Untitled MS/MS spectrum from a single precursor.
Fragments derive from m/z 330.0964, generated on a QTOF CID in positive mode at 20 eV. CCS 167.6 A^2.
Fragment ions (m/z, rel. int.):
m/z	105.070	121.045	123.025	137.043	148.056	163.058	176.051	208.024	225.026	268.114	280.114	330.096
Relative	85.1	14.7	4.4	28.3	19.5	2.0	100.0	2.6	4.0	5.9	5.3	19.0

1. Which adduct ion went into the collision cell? [M+H]+
2. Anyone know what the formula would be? C18H16FNO2S
3. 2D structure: Cc1cccc(CS(=O)Cc2coc(-c3ccc(F)cc3)n2)c1
